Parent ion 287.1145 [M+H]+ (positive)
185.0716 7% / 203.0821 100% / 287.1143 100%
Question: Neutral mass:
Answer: 286.1066
Question: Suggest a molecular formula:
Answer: C14H14N4O3
Question: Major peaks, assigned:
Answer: 203.0821 C11H11N2O2+, 185.0716 C11H9N2O+
Question: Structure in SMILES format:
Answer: Cc1noc(C2CC(O)CN2c2nc3ccccc3o2)n1
Question: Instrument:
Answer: Bruker timsTOF Pro 2
Question: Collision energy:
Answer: 20 eV
Question: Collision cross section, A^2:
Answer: 162.7
